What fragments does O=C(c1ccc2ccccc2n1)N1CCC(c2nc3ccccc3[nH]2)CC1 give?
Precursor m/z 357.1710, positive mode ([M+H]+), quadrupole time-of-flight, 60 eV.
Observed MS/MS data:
Strong, over 30%:
128.050
Medium, 5 to 30%:
101.039
